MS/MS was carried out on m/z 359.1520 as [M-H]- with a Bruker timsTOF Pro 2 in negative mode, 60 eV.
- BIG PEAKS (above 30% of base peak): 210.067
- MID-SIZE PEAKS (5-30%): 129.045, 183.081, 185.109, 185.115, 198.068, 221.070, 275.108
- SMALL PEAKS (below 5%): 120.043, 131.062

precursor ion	C21H19N4O2-
formula	C21H20N4O2
rdbe	14
smiles	NC(=O)c1cccc(C(=O)Nc2ccc(-c3cn4c(n3)CCCC4)cc2)c1
